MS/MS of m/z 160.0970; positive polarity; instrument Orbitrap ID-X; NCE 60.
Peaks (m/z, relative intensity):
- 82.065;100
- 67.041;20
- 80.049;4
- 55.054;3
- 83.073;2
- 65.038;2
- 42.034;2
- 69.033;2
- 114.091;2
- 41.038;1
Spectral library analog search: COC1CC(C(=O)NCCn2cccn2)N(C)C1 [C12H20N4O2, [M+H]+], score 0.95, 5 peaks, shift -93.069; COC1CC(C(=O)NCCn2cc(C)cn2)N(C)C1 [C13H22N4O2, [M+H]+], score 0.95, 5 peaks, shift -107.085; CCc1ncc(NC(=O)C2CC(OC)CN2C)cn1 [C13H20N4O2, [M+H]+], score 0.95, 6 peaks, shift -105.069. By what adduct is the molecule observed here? [M+H]+. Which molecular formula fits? C7H13NO3. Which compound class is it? Carboxylic acids and derivatives. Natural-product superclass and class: Alkaloids; Ornithine alkaloids. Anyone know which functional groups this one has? carboxylic acid, methoxy, tertiary amine, pyrrolidine. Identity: (2S,4S)-4-Methoxy-1-methylpyrrolidine-2-carboxylic acid. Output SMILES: CN1CC(OC)CC1C(=O)O.
